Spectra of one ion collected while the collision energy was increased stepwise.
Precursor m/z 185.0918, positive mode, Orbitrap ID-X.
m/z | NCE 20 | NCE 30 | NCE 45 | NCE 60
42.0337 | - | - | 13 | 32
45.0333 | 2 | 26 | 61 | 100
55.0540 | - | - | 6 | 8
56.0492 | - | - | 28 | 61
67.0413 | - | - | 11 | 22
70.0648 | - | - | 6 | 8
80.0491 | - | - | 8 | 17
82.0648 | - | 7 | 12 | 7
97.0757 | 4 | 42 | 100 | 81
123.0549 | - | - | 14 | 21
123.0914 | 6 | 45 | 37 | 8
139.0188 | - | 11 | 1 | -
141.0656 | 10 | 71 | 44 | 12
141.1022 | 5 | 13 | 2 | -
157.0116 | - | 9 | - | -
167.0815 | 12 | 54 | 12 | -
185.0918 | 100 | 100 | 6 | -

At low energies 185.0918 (C8H13N2O3+) dominates the spectrum; 45.0333 (C2H5O+) does so at high energies.
1. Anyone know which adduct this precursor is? [M+H]+
2. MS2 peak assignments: 167.0815 C8H11N2O2+; 141.1022 C7H13N2O+; 141.0656 C6H9N2O2+; 123.0914 C7H11N2+; 123.0549 C6H7N2O+; 97.0757 C5H9N2+; 80.0491 C5H6N+; 45.0333 C2H5O+
3. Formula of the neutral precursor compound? C8H12N2O3
4. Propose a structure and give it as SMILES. Cc1nn(CCO)c(C)c1C(=O)O
